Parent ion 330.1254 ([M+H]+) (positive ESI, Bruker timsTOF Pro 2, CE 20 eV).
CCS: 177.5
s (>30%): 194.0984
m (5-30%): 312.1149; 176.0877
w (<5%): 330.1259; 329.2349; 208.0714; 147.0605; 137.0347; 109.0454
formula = C17H16FN3O3
fragments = 312.1149 C17H15FN3O2+, 194.0984 C11H13FNO+, 176.0877 C11H11FN+
smiles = OC1CC(c2ccc(F)cc2)N(Cc2nnc(-c3ccco3)o2)C1
